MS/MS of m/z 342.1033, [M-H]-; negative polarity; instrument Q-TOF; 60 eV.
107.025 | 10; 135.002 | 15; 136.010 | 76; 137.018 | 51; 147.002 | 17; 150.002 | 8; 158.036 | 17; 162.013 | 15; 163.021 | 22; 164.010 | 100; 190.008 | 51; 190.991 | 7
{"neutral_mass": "343.1103", "formula": "C16H17N5O2S", "fragments": "190.008 C8H4N3OS-, 162.013 C7H4N3S-, 147.002 C7H3N2S-", "smiles": "CCCC(=O)Nc1nc2ccc(NC(=O)Cn3ccnc3)cc2s1"}
